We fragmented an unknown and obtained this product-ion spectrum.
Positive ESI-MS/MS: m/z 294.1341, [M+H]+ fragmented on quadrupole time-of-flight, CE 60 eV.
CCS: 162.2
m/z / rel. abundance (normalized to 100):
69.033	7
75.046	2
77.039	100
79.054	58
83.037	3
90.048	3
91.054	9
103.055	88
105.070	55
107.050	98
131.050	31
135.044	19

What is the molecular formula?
C15H19NO5
Which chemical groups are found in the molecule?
carboxylic acid; amide; methoxy; benzene ring
Annotation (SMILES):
COC1COCC1NC(=O)CCc1ccc(C(=O)O)cc1
